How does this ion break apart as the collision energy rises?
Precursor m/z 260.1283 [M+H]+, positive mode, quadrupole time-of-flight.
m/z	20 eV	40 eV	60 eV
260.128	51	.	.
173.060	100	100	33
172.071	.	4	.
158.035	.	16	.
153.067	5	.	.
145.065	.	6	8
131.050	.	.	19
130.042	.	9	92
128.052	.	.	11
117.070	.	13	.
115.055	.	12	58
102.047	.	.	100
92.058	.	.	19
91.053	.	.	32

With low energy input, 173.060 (C11H9O2+) is the prominent product ion; with high energy input, 102.047 (C8H6+) is.
Fragmentation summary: 173.060 C11H9O2+, 158.035 C10H6O2+, 131.050 C9H7O+, 130.042 C9H6O+, 128.052 C9H6N+, 117.070 C9H9+, 115.055 C9H7+, 102.047 C8H6+
Suggest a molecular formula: C15H17NO3
Inferred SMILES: CCc1oc2ccccc2c1C(=O)NC1CCOC1
